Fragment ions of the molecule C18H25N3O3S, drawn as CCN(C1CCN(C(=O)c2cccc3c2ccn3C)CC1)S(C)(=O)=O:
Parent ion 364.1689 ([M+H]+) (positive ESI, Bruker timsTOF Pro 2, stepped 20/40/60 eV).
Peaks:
m/z:
158.061, 130.066, 364.170, 103.054, 77.039
Int.:
100, 39, 7, 6, 2
ann:
C10H8NO+, C9H8N+, C18H26N3O3S+, -, C6H5+
Ion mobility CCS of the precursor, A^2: 186.6
